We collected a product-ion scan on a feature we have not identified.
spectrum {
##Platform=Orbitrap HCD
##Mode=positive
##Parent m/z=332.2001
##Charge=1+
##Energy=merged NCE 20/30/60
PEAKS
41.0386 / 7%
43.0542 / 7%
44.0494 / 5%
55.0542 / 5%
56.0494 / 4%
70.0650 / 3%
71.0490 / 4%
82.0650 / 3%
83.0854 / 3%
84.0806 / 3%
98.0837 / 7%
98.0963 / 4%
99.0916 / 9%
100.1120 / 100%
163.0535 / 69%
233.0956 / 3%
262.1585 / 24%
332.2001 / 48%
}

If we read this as [M+H]+, the neutral should be 332.2001 - 1.0073 = 331.1928 Da.
Mass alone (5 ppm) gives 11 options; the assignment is C15H29N3O3S, error -0.4 ppm, RDBE 3.
Which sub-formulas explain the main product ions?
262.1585 C11H24N3O2S+, loss of C4H6O
163.0535 C5H11N2O2S+, loss of C10H19NO
100.1120 C6H14N+, loss of C9H16N2O3S
99.0916 C5H11N2+, loss of C10H19NO3S
43.0542 C3H7+, loss of C12H23N3O3S
Pieces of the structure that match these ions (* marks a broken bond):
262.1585 *N1CCCN(S(=O)(=O)N2CCCCC2C)CC1
163.0535 *N1CCCN(S(*)(=O)=O)CC1
100.1120 *N1CCCCC1C
99.0916 *N1CCCN(*)CC1
It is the C15H29N3O3S compound drawn as CC(C)C(=O)N1CCCN(S(=O)(=O)N2CCCCC2C)CC1.
